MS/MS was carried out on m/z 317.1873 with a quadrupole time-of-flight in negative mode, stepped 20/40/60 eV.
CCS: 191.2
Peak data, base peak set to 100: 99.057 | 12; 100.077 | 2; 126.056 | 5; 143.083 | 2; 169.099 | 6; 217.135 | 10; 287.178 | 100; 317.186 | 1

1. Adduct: [M-H]-
2. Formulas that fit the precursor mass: C18H26N2O3 (+0.7 ppm), C12H27N6O2P (+4.0 ppm), C18H29ClF2 (+6.3 ppm), C16H25F3N2O (+8.4 ppm), C15H30N2O3S (-9.9 ppm); 17 CHNOPSFCl formulas within 10 ppm
3. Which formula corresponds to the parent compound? C18H26N2O3
4. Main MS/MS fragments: 287.178 C17H23N2O2-; 217.135 C13H17N2O-; 169.099 C8H13N2O2-; 126.056 C6H8NO2-; 99.057 C4H7N2O-
5. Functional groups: amide, alcohol, benzene ring
6. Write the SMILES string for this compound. Cc1ccccc1C1CC(NC(=O)C(CO)NC(=O)C(C)C)C1
